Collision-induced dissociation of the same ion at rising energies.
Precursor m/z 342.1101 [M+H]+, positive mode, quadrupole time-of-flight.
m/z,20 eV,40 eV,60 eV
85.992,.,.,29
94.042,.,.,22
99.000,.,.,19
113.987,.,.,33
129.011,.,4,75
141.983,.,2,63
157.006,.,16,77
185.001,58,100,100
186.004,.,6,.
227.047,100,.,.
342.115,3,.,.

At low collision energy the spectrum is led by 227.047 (C11H12ClO3+); at high energy, 185.001 (C8H6ClO3+) takes over.
1. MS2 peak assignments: 227.047 C11H12ClO3+, 185.001 C8H6ClO3+, 157.006 C7H6ClO2+, 129.011 C6H6ClO+
2. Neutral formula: C16H20ClNO5
3. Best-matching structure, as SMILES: CCCOc1c(Cl)cc(C(=O)N2CCCC2C(=O)O)cc1OC
4. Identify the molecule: (2R)-1-(3-chloro-5-methoxy-4-propoxybenzoyl)pyrrolidine-2-carboxylic acid
